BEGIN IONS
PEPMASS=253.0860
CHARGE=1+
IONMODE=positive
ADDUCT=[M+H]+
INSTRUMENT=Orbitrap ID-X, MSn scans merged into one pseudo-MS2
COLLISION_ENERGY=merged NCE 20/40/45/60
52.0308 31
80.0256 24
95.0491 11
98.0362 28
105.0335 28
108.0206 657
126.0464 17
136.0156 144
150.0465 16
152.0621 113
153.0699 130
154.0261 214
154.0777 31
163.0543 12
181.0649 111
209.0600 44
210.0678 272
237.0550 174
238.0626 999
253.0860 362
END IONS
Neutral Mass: 252.0786
Formula: C16H12O3
Fragments: 238.0626 C15H10O3+, 237.0550 C15H9O3+, 210.0678 C14H10O2+, 209.0600 C14H9O2+
Class: O-methylated flavonoids
Name: 5-Methoxyflavone
Smiles: COc1cccc2oc(-c3ccccc3)cc(=O)c12
